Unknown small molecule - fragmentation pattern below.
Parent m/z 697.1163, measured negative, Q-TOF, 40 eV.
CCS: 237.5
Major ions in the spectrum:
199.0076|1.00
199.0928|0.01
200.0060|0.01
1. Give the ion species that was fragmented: [2M-H]-
2. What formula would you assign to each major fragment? 199.0076 C8H7O4S-
3. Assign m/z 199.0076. C8H7O4S-
4. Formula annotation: C16H15NO6S
5. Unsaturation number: 10
6. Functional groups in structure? carboxylic acid, sulfonamide, benzene ring
7. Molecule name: (2S)-2-(2,3-dihydro-1,4-benzodioxine-6-sulfonamido)-2-phenylacetic acid
8. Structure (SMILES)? O=C(O)C(NS(=O)(=O)c1ccc2c(c1)OCCO2)c1ccccc1
